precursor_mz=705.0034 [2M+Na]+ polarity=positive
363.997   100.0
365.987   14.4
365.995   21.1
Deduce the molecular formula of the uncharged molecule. C13H12ClN3O2S2. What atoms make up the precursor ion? C26H24Cl2N6NaO4S4+. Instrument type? Bruker timsTOF Pro 2. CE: 40 eV. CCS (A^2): 242.3.
